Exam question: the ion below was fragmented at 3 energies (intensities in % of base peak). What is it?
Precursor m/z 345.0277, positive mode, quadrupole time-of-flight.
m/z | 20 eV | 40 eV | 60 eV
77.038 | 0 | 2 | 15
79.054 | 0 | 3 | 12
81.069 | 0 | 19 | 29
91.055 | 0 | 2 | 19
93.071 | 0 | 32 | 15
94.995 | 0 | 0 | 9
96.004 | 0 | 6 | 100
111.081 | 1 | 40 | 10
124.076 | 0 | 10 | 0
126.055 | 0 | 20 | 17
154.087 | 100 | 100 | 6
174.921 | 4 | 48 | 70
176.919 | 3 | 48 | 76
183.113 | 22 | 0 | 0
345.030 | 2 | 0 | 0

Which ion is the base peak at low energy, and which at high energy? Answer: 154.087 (C8H12NO2+) and 96.004 (C5H4S+), respectively.
Adduct	[M+H]+
Formula	C13H17BrN2O2S
Smiles	O=C(NCc1ccc(Br)s1)N1CCC2(CCOC2)C1
